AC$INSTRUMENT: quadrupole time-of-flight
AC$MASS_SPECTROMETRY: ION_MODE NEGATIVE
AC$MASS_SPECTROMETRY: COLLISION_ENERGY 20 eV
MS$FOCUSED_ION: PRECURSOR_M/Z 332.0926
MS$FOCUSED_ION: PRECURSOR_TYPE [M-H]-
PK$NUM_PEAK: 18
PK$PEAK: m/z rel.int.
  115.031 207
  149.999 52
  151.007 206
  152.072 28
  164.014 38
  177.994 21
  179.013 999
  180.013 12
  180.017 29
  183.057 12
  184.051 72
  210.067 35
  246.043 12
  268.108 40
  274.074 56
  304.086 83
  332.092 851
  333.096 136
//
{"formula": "C15H16ClN5O2", "fragments": "179.013 C7H4ClN4-", "smiles": "CC1(C)OCC2CC21NC(=O)c1ccc(-n2cnnn2)cc1Cl", "name": "2-chloro-N-{2,2-dimethyl-3-oxabicyclo[3.1.0]hexan-1-yl}-4-(1H-1,2,3,4-tetrazol-1-yl)benzamide"}
